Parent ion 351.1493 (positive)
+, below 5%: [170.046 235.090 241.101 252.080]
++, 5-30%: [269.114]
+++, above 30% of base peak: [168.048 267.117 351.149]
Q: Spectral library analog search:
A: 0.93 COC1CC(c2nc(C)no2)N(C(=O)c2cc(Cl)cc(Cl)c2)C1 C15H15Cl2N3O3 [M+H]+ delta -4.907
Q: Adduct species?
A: [M+H]+
Q: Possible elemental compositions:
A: C16H22N4O3S (+2.2 ppm), C19H18F4N2 (+4.0 ppm), C16H22F4N2S (-5.6 ppm), C16H19FN4O4 (+8.5 ppm); 72 CHNOPSFCl formulas within 10 ppm
Q: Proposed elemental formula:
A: C16H22N4O3S
Q: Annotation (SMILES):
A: COC1CC(c2nnc(C)o2)N(C(=O)c2csc(CC(C)C)n2)C1
Q: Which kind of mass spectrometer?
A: Bruker timsTOF Pro 2
Q: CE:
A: 20 eV
Q: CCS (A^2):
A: 181.4
